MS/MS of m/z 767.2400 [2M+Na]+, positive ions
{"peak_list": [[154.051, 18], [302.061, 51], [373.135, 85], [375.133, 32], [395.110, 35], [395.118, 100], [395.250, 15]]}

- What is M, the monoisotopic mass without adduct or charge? 372.1256
- what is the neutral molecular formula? C18H20N4O3S
- What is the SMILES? CC(=O)Nc1nc(C(=O)Nc2cc(C(=O)NCC3CC3)ccc2C)cs1
- Identify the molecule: N-{5-[(cyclopropylmethyl)carbamoyl]-2-methylphenyl}-2-acetamido-1,3-thiazole-4-carboxamide
- Instrument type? Bruker timsTOF Pro 2
- Energy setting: 40 eV
- CCS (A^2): 278.4
